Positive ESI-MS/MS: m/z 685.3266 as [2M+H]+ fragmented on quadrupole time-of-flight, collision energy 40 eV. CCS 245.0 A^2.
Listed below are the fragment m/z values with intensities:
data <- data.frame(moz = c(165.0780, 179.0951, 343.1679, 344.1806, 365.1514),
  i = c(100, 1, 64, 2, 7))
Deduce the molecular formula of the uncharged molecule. C17H19FN6O
